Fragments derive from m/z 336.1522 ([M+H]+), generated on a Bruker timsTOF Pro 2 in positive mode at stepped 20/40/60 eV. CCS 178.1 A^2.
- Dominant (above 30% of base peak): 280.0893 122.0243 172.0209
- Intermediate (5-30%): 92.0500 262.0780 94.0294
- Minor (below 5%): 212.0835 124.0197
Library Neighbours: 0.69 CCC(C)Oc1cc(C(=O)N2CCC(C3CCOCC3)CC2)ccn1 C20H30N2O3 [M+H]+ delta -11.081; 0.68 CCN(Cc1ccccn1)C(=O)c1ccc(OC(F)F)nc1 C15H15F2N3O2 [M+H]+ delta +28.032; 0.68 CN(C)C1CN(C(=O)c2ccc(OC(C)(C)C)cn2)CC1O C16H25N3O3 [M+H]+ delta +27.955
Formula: C17H19F2N3O2
Fragments: 280.0893 C13H12F2N3O2+, 172.0209 C7H4F2NO2+, 122.0243 C6H4NO2+
Smiles: n1cc(C(=O)N(Cc2ccccn2)C(C)(C)C)ccc1OC(F)F
